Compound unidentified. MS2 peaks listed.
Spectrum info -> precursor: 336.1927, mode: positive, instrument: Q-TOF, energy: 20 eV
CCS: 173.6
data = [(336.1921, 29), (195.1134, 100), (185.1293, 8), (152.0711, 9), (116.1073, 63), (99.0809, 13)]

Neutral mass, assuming [M+H]+: 336.1927 - 1.0073 = 335.1854 Da.
Neutral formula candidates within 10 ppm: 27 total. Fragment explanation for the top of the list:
C10H25N9O2S +0.7 ppm, 100%
C17H25N3O4 +2.7 ppm, 100%
C15H22FN7O -4.7 ppm, 100%
C11H26N7O3P +5.8 ppm, 100%
Coverage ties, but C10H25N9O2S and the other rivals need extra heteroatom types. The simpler C17H25N3O4 is right (+2.7 ppm; RDBE 7).
Going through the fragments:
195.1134 C10H15N2O2+, loss of C7H11NO2
185.1293 C9H17N2O2+, loss of C8H9NO2
152.0711 C8H10NO2+, loss of C9H16N2O2
116.1073 C6H14NO+, loss of C11H12N2O3
99.0809 C6H11O+, loss of C11H15N3O3
Fragments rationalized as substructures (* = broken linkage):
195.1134 *NCCOc1cccc(NC(C)=O)c1
185.1293 *CCNC(=O)NC(C)C1CCCO1
152.0711 *Oc1cccc(NC(C)=O)c1
116.1073 *NC(C)C1CCCO1
Compound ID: N-{3-[2-({[1-(oxolan-2-yl)ethyl]carbamoyl}amino)ethoxy]phenyl}acetamide; molecular formula C17H25N3O4; SMILES CC(=O)Nc1cccc(OCCNC(=O)NC(C)C2CCCO2)c1
